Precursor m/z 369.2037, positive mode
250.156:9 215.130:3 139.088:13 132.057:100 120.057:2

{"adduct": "[M+H]+", "candidate_formulas": "C16H33O7P (+0.1 ppm), C16H33FN2O2S2 (-0.9 ppm), C19H24N6O2 (+0.9 ppm), C16H25FN6O3 (-2.2 ppm), C18H37ClOS2 (-2.7 ppm); 55 CHNOPSFCl formulas within 10 ppm", "formula": "C19H24N6O2", "precursor_ion": "C19H25N6O2+", "smiles": "c1cn2c(CN3CCCCC3c3nnc(C4CCOCC4)o3)cnc2cn1", "name": "1-({imidazo[1,2-a]pyrazin-3-yl}methyl)-2-[5-(oxan-4-yl)-1,3,4-oxadiazol-2-yl]piperidine", "instrument": "Bruker timsTOF Pro 2", "collision_energy": "40 eV", "ccs": "182.3"}
